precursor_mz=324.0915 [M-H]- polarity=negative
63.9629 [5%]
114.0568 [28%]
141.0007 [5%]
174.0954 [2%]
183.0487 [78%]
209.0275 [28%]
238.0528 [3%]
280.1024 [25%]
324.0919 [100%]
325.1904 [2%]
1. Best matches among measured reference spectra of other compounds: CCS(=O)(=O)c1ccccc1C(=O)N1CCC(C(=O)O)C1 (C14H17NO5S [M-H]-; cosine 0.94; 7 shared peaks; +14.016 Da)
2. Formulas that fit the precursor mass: C15H19NO5S (+1.2 ppm), C12H21Cl2N3O3 (+8.5 ppm), C10H17F2N5O3S (-10.0 ppm); 58 CHNOPSFCl formulas within 10 ppm
3. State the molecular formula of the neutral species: C15H19NO5S
4. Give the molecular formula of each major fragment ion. 280.1024 C14H18NO3S-, 209.0275 C10H9O3S-, 183.0487 C9H11O2S-, 141.0007 C6H5O2S-, 114.0568 C5H8NO2-, 63.9629 O2S-
5. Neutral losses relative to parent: CO2 (carbon dioxide) to 280.1024
6. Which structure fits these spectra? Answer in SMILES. CCCS(=O)(=O)c1ccccc1C(=O)N1CCC(C(=O)O)C1
7. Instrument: Bruker timsTOF Pro 2
8. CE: 20 eV
9. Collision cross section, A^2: 177.2
